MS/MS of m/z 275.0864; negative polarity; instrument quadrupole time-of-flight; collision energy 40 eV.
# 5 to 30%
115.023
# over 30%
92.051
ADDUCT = [M-H]-
NEUTRAL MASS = 276.0932
FORMULA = C14H16N2O2S
PRECURSOR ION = C14H15N2O2S-
FRAGMENTS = 92.051 C6H6N-
SMILES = N(C(=O)C(C)SCc1cc(C)no1)c1ccccc1
